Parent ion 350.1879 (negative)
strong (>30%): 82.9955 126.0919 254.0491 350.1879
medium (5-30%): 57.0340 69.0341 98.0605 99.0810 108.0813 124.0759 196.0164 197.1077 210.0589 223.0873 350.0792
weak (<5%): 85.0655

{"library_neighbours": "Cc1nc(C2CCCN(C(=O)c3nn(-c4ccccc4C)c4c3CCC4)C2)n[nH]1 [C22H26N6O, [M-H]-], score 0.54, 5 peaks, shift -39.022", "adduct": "[M-H]-", "formula": "C21H25N3O2", "precursor_ion": "C21H24N3O2-", "smiles": "Cc1ccc(Cc2ccccn2)cc1NC(=O)N1CCOC2(CCC2)C1", "instrument": "Orbitrap ID-X", "collision_energy": "NCE 20/30/60 merged"}
